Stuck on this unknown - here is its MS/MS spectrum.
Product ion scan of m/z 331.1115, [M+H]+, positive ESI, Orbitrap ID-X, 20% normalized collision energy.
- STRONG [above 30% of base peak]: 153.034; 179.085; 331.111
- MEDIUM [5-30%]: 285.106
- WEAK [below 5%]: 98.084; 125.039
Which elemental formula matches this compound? C14H19FN2O4S. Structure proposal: CS(=O)(=O)N1CCCN(C(C(=O)O)c2ccc(F)cc2)CC1.
